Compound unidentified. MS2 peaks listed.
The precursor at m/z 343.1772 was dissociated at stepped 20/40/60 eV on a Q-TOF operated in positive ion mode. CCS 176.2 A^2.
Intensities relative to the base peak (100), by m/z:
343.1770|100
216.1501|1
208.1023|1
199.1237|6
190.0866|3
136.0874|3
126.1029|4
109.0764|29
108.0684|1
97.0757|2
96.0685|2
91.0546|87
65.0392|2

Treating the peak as [M+H]+ leaves a neutral of 343.1772 - 1.0073 = 342.1699 Da.
Mass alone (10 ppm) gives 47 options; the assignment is C18H22N4O3, error +2.1 ppm, RDBE 10.
Consistent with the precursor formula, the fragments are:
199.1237 C13H15N2+, loss of C5H8N2O3
126.1029 C6H12N3+, loss of C12H11NO3
109.0764 C6H9N2+, loss of C12H14N2O3
91.0546 C7H7+, loss of C11H16N4O3; benzyl/tropylium
Here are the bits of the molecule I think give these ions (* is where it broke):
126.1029 *NCCc1nccn1C
109.0764 *CCc1nccn1C
91.0546 *Cc1ccccc1
Matched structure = 4-benzyl-N-[2-(1-methyl-1H-imidazol-2-yl)ethyl]-5-oxomorpholine-3-carboxamide, C18H22N4O3, Cn1ccnc1CCNC(=O)C1COCC(=O)N1Cc1ccccc1
